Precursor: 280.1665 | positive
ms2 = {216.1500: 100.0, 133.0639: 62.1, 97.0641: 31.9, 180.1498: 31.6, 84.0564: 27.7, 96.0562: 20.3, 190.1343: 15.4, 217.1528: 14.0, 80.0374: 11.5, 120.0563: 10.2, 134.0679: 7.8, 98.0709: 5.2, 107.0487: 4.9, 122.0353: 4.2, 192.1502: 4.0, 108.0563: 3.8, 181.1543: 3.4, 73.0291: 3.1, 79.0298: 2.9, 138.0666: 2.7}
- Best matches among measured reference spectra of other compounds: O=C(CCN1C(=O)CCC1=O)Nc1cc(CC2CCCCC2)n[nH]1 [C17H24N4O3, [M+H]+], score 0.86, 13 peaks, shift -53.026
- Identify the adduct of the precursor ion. [M+H]+
- MONOISOTOPIC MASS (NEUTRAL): 279.1583
- Composition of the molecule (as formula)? C14H21N3O3
- Label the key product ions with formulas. 216.1500 C13H18N3+, 180.1498 C10H18N3+, 84.0564 C3H6N3+
- Any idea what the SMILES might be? O=C(O)CCC(=O)Nc1cc(CC2CCCCC2)n[nH]1
- Which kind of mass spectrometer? Bruker timsTOF Pro 2
- CE: 60 eV
- CCS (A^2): 173.7
